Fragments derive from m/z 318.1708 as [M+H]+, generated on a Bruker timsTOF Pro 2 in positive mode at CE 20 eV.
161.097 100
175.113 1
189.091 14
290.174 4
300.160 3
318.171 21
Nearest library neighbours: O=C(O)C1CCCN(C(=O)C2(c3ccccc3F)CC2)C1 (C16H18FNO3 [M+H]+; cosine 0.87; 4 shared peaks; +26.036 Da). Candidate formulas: C11H23N7O2S (+0.4 ppm), C18H23NO4 (+2.6 ppm), C19H24FNS (+6.9 ppm); 25 CHNOPSFCl formulas within 10 ppm. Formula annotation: C18H23NO4. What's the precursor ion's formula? C18H24NO4+. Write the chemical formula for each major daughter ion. 300.160 C18H22NO3+; 290.174 C17H24NO3+; 189.091 C12H13O2+; 161.097 C11H13O+. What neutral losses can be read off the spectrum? H2O (water) to 300.160; CO (carbon monoxide) to 290.174. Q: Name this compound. 1-[1-(3-methoxy-4-methylphenyl)cyclopropanecarbonyl]piperidine-3-carboxylic acid. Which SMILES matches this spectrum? COc1cc(C2(C(=O)N3CCCC(C(=O)O)C3)CC2)ccc1C.
